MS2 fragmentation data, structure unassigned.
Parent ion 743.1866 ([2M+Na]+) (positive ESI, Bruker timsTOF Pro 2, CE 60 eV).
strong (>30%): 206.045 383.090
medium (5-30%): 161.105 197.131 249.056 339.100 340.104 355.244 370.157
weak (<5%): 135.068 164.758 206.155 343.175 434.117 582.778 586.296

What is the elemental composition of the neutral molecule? C17H17ClN4O3. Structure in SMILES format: O=C(NC(C(=O)O)c1ccccc1)c1nc(N2CCCC2)ncc1Cl. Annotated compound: (2S)-2-{[5-chloro-2-(pyrrolidin-1-yl)pyrimidin-4-yl]formamido}-2-phenylacetic acid.
